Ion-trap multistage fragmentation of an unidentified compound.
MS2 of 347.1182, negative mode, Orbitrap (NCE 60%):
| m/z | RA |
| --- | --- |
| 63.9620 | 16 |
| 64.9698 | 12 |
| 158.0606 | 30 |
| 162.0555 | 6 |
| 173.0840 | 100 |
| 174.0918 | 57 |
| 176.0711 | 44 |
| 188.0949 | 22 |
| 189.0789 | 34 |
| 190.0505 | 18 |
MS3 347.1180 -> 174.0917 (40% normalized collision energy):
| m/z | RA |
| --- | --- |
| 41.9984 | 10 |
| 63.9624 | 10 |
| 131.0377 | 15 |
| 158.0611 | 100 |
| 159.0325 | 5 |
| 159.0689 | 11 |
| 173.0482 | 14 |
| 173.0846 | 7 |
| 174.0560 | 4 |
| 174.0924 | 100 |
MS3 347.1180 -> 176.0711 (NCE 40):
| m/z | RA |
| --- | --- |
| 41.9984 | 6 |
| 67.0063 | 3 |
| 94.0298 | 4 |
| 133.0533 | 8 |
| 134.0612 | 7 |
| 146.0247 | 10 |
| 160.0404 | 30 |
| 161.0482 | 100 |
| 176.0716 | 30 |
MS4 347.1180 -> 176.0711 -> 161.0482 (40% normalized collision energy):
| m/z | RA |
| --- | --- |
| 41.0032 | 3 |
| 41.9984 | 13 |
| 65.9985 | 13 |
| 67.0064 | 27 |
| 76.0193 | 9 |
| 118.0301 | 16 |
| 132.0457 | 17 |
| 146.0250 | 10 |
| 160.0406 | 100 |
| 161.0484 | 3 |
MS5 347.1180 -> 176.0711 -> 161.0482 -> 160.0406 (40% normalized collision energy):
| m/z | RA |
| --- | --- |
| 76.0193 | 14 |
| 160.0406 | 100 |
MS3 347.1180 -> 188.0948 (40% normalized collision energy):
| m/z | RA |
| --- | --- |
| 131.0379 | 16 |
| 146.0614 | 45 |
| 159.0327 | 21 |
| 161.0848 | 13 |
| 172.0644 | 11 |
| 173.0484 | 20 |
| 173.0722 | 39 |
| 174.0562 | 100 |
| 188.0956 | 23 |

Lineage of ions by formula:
C16H19N4O3S- -(C5H7N3O2S)-> C11H12NO-
Question: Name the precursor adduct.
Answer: [M-H]-
Question: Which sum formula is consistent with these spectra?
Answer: C16H20N4O3S
Question: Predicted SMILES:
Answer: Cn1ccc(CNS(=O)(=O)c2ccc3c(c2)C(C)(C)CC(=O)N3)n1
